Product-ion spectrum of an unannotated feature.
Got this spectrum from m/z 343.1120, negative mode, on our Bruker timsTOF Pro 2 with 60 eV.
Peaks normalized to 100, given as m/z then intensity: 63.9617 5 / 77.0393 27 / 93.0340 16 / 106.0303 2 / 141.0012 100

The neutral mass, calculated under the [M-H]- assumption, is 343.1120 + 1.0073 = 344.1193 Da.
Within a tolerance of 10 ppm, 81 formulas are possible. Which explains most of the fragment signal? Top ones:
C18H20N2O3S -0.5 ppm, 100%
C12H21N6O2PS +2.5 ppm, 100%
C13H20F4N2O2S +3.2 ppm, 100%
Result: C18H20N2O3S (-0.5 ppm, RDBE 10). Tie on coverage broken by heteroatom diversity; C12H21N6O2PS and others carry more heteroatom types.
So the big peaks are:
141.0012 C6H5O2S-, loss of C12H14N2O
77.0393 C6H5-, loss of C12H14N2O3S
63.9617 O2S-, loss of C18H19N2O
Rough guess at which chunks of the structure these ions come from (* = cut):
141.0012 *S(=O)(=O)c1ccccc1
77.0393 *c1ccccc1
The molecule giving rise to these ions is O=C(Nc1ccccc1CS(=O)(=O)c1ccccc1)C1CCNC1 (C18H20N2O3S).
Stereoisomers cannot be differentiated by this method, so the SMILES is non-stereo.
